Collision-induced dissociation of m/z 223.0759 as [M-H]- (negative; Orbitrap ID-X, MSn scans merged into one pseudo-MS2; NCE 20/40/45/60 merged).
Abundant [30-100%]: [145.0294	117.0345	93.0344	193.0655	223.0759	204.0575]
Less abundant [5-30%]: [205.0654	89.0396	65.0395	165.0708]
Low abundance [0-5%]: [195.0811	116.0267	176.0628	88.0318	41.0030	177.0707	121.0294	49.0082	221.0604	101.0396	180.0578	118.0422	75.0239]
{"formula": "C15H12O2", "class": "Phenylpropanoids and polyketides > Linear 1,3-diarylpropanoids > Chalcones and dihydrochalcones", "smiles": "c1cc(C=CC(=O)c2ccccc2)ccc1O", "name": "4-Hydroxychalcone"}
